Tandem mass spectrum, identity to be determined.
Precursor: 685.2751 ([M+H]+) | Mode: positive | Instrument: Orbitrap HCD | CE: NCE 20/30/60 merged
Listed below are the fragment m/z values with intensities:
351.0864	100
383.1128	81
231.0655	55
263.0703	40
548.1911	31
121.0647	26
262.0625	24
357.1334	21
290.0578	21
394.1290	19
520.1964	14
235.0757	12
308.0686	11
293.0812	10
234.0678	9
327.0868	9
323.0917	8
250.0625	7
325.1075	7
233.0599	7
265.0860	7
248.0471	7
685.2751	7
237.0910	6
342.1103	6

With [M+H]+ as the ion type, we get M = 685.2751 - 1.0073 = 684.2678.
At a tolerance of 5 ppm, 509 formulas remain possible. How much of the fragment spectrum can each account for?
C39H39ClF2N4O3 -0.1 ppm, 100%
C28H38F2N8O10 -0.1 ppm, 100%
C38H39F2N4O4P +0.2 ppm, 100%
C36H42F2N2O7S -0.4 ppm, 100%
C38H40N2O10 -0.7 ppm, 100%
Tied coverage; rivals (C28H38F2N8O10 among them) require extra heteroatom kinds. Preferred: C38H40N2O10, -0.7 ppm, RDBE 20.
Given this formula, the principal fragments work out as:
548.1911 C30H30NO9+, loss of C8H11NO
383.1128 C21H19O7+, loss of C17H22N2O3
351.0864 C20H15O6+, loss of C18H26N2O4
263.0703 C17H11O3+, loss of C21H30N2O7
231.0655 C13H11O4+, loss of C25H30N2O6
Here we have C38H40N2O10, C38H40N2O10, whose SMILES is COc1cc(C2c3c(cc(OC)c(O)c3OC)C=C(C(=O)NCCc3ccc(O)cc3)C2C(=O)NCCc2ccc(O)cc2)cc(OC)c1O.
Natural-product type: Shikimates and Phenylpropanoids; Lignans
